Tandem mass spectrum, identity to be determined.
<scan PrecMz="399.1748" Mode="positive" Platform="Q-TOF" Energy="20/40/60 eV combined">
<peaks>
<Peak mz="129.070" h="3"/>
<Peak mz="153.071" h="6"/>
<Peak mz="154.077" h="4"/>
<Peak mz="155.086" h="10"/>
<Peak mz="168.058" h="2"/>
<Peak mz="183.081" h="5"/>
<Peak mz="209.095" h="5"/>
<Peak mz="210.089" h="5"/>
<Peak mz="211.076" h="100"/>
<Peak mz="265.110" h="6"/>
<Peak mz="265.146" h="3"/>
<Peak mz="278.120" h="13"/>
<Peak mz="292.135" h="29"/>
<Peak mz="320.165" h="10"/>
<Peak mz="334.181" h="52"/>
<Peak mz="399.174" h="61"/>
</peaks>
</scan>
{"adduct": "[M+H]+", "formula": "C22H26N2O3S", "smiles": "Cc1cc(Oc2ccccc2)ccc1C(=O)N1CCCC12CCCS(=N)(=O)C2", "name": "7-imino-1-(2-methyl-4-phenoxybenzoyl)-7lambda6-thia-1-azaspiro[4.5]decan-7-one"}
